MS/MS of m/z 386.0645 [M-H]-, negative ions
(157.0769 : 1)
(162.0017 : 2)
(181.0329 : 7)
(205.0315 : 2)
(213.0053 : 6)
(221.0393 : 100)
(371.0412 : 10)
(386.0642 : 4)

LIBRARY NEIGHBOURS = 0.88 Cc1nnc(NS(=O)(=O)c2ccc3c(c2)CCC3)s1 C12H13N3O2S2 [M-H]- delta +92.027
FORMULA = C18H17N3O3S2
FRAGMENTS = 371.0412 C17H13N3O3S2-; 181.0329 C9H9O2S-
SMILES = c1cc(-c2nnc(NS(=O)(=O)c3ccc4c(c3)CCC4)s2)ccc1OC
INSTRUMENT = Bruker timsTOF Pro 2
COLLISION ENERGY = 40 eV
CCS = 198.5
